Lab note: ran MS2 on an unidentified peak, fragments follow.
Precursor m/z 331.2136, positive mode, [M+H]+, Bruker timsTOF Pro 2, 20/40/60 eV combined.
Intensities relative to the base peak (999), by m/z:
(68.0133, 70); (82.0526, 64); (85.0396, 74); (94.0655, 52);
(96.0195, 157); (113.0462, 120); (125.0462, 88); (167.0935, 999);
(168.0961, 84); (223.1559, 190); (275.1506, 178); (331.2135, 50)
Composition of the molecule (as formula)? C18H26N4O2. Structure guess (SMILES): CCC(CNC(=O)c1cn(C(C)(C)C)nn1)Oc1cccc(C)c1.
